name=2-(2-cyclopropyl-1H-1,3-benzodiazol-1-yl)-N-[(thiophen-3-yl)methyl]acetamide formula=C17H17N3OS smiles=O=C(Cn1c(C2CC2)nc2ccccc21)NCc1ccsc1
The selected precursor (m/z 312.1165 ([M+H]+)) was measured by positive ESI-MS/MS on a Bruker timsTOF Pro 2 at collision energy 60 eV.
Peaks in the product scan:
92.0495	13
97.0108	100	C5H5S+
131.0612	15	C8H7N2+
156.0689	24	C10H8N2+
157.0767	65	C10H9N2+
159.0922	50	C10H11N2+
171.0923	23	C11H11N2+
